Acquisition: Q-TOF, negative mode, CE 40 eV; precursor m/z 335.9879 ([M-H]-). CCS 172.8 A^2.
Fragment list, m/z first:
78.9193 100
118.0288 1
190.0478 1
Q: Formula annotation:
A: C14H12BrNO4
Q: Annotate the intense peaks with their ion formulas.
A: 78.9193 Br-
Q: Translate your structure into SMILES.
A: O=C(O)CCc1ccc(NC(=O)c2coc(Br)c2)cc1
Q: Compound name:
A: 3-[4-(5-bromofuran-3-amido)phenyl]propanoic acid
